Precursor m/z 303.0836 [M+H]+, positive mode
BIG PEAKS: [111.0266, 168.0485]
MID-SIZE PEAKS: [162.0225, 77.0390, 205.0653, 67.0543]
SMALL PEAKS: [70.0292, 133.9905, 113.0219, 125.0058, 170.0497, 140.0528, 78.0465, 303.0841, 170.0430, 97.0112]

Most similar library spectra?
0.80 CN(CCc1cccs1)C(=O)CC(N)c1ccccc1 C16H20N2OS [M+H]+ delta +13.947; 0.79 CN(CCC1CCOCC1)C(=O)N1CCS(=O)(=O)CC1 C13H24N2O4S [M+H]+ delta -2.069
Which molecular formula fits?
C12H18N2O3S2
RDB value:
5
Elucidated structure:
CN(CCc1cccs1)C(=O)N1CCS(=O)(=O)CC1
MS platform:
Bruker timsTOF Pro 2
Energy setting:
20/40/60 eV combined
Collision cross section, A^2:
162.4
